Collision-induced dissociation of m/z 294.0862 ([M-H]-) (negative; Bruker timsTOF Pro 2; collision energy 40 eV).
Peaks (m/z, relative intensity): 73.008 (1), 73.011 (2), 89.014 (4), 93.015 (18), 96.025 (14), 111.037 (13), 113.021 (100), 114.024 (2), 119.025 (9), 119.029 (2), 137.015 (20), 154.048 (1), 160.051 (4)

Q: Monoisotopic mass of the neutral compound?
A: 295.0932
Q: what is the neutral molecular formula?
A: C14H12F3N3O
Q: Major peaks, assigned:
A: 137.015 C6H2FN2O-; 113.021 C6H3F2-; 93.015 C6H2F-
Q: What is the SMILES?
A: CN(Cc1ccc(F)c(F)c1)C(=O)Nc1ccncc1F
